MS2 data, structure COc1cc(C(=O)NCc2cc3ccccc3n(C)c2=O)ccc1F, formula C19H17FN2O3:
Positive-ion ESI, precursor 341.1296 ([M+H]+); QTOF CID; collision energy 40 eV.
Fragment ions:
strong (>30%): 144.081 172.076
medium (5-30%): 125.040 153.035
weak (<5%): 160.076
CCS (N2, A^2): 180.8
